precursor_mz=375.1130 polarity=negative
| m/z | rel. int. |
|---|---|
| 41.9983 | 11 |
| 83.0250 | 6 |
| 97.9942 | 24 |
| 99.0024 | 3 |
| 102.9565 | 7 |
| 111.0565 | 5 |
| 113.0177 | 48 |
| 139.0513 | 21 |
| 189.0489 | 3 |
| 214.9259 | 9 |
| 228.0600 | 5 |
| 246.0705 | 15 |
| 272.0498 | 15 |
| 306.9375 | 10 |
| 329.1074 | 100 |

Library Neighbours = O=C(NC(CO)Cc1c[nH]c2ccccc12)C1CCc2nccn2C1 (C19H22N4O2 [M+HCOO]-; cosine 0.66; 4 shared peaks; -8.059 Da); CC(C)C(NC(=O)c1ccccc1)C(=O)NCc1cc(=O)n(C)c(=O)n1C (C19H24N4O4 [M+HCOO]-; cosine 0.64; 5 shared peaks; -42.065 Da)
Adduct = [M+HCOO]-
Candidate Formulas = C16H18N4O2S (-0.8 ppm), C10H17F3N4O5 (-0.9 ppm), C14H20FN2O4P (+1.0 ppm), C11H18F4N4OS (+3.2 ppm), C9H21ClFN6O2P (+3.6 ppm); 31 CHNOPSFCl formulas within 5 ppm
Formula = C16H18N4O2S
Neutral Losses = CH2O2 (formic acid from the adduct) to 329.1074
Smiles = C=CCNC(=O)CNC(=O)c1cccc(-n2ccnc2SC)c1
Instrument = Orbitrap ID-X, MSn scans merged into one pseudo-MS2
Collision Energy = NCE 15/20/40/60 merged
